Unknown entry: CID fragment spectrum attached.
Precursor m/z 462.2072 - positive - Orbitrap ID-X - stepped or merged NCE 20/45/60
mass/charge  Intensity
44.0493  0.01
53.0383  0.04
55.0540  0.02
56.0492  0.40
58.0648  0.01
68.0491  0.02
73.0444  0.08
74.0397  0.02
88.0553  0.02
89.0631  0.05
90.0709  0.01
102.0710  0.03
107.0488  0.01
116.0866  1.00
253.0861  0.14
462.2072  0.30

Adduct [M+H]+ -> M = 462.2072 - 1.0073 = 461.1999 Da
5 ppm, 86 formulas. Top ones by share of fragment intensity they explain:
C18H26F3N7O4 +0.2 ppm, 100%
C26H30F3NOS -0.2 ppm, 100%
C16H28F5N7OS +0.7 ppm, 100%
C28H28FNO4 -0.7 ppm, 100%
Fragment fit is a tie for C28H28FNO4 and C18H26F3N7O4. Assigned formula C28H28FNO4 (-0.7 ppm, RDBE 15).
Key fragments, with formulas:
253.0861 C16H13O3+, loss of C12H16FNO
116.0866 C6H11FN+, loss of C22H18O4
102.0710 C5H9FN+, loss of C23H20O4
89.0631 C4H8FN+, loss of C24H21O4
73.0444 C4H6F+, loss of C24H23NO4
56.0492 C3H6N+, loss of C25H23FO4
53.0383 C4H5+, loss of C24H24FNO4
For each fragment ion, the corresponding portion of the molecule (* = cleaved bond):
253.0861 *C1Oc2ccc(O)cc2C(C)=C1c1cccc(O)c1
116.0866 *CCN1CC(CF)C1
102.0710 *CN1CC(CF)C1
89.0631 *N1CC(CF)C1
Best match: C1(c2ccc(OCCN3CC(CF)C3)cc2)Oc2ccc(O)cc2C(C)=C1c1cccc(O)c1 [C28H28FNO4]
